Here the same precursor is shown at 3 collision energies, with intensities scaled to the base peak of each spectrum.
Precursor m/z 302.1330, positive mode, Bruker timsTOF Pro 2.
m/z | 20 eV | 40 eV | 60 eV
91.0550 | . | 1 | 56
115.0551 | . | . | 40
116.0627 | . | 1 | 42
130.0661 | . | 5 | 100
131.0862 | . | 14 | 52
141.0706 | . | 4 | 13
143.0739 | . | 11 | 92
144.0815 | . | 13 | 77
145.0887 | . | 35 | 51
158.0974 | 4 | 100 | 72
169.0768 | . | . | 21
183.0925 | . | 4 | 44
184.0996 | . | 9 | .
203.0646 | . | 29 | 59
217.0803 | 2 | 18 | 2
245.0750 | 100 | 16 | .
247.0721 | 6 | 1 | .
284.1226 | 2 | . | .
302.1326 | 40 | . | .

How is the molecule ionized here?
[M+H]+
Major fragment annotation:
245.0750 C13H13N2OS+, 217.0803 C12H13N2S+, 203.0646 C11H11N2S+, 169.0768 C11H9N2+, 91.0550 C7H7+
Provide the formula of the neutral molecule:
C16H19N3OS
Please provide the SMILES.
Cc1cc(C)cc(-n2ccnc2SCC(=O)NC2CC2)c1
Common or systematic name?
N-cyclopropyl-2-{[1-(3,5-dimethylphenyl)-1H-imidazol-2-yl]sulfanyl}acetamide
